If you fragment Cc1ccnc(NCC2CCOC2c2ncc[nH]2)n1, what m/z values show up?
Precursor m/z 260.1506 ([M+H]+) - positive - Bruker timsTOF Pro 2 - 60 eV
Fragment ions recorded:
ABUNDANT: 93.045 [C5H5N2+], 122.072 [C6H8N3+], 108.068 [C6H8N2+], 107.061 [C6H7N2+], 106.053 [C6H6N2+], 82.053 [C4H6N2+]
LESS ABUNDANT: 80.050 [C5H6N+], 121.077 [C7H9N2+], 119.061 [C7H7N2+], 109.076 [C6H9N2+], 81.045 [C4H5N2+], 95.061 [C5H7N2+], 66.034 [C4H4N+], 81.057 [C5H7N+], 78.034 [C5H4N+]
LOW ABUNDANCE: 139.087 [C7H11N2O+], 105.045 [C6H5N2+], 69.045 [C3H5N2+], 92.050 [C6H6N+]
